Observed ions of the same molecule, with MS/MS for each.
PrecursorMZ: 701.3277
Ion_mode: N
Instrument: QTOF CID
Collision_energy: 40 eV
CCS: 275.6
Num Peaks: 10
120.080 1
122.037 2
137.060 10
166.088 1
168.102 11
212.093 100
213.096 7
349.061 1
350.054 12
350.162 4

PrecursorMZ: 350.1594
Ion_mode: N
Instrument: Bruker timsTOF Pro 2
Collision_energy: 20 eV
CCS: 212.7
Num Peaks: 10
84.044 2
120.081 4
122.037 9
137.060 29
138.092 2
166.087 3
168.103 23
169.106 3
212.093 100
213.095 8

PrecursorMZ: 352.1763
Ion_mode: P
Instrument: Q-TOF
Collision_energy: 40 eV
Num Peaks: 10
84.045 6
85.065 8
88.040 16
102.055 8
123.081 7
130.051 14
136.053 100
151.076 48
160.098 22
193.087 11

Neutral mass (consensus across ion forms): 351.1675 from 701.3277 as [2M-H]-, 351.1667 from 350.1594 as [M-H]-, 351.1690 from 352.1763 as [M+H]+
State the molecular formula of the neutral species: C18H25NO6
Main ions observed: from the [2M-H]- precursor, 350.162 C18H24NO6-, 212.093 C10H14NO4-, 168.102 C9H14NO2-, 137.060 C8H9O2-
Compound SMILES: COc1cc(C)ccc1OCCC(=O)N(CC(=O)O)C1CCOCC1
